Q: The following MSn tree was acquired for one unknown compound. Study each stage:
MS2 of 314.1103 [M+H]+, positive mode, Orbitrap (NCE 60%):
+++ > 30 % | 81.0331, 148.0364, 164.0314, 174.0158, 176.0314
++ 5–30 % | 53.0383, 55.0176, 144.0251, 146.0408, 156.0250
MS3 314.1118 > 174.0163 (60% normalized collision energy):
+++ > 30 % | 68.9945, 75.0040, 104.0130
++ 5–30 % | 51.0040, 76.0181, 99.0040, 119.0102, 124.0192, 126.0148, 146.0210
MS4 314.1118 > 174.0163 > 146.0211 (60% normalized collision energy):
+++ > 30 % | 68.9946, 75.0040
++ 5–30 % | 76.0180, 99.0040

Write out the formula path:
C14H15F3N3O2+ -(C7H12N2O)-> C7H3F3NO+ -(CO)-> C6H3F3N+
Q: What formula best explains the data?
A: C14H14F3N3O2
Q: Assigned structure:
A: O=C1CC2(CCN(C(=O)c3cncc(C(F)(F)F)c3)C2)CN1
